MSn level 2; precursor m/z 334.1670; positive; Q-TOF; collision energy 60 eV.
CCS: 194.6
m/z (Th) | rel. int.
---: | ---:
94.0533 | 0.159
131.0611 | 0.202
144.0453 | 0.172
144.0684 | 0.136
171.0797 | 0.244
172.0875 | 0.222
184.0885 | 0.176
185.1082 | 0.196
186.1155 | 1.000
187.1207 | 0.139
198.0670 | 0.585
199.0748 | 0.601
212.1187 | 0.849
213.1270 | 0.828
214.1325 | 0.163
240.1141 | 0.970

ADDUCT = [M+H]+
FRAGMENTS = 240.1141 C14H14N3O+; 212.1187 C13H14N3+; 186.1155 C12H14N2+
FORMULA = C19H19N5O
SMILES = Cc1nnccc1C(=O)Nc1ccc(-c2cn3c(n2)CCCC3)cc1
